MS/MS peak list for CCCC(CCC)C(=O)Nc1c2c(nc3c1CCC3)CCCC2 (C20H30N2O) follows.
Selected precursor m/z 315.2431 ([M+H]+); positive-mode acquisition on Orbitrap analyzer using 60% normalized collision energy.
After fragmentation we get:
57.070(19) / 161.107(4) / 189.139(100) / 190.123(14)
